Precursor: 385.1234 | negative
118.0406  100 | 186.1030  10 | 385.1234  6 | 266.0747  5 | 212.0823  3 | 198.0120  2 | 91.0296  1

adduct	[M-H]-
formula	C20H20ClFN4O
fragments	212.0823 C12H10N3O-, 186.1030 C11H12N3-, 118.0406 C6H4N3-
groups	amide, nitrile, benzene ring, pyridine, piperidine, aryl fluoride, aryl chloride
smiles	CC(NC(=O)C1CCN(c2ccc(C#N)cn2)CC1)c1ccc(Cl)c(F)c1
instrument	Orbitrap ID-X
collision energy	NCE 30
